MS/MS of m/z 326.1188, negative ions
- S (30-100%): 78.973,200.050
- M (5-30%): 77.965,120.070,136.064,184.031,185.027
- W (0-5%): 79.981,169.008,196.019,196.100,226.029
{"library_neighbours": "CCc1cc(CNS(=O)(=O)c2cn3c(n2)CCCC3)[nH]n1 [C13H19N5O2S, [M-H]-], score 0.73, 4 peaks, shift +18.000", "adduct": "[M-H]-", "formula": "C14H21N3O4S", "precursor_ion": "C14H20N3O4S-", "groups": "amide, methoxy, aniline nitrogen, sulfonamide, benzene ring", "smiles": "O(C)C1(CC(=O)Nc2cc(S(N)(=O)=O)ccc2NC)CCC1", "instrument": "Bruker timsTOF Pro 2", "collision_energy": "40 eV", "ccs": "180.5"}
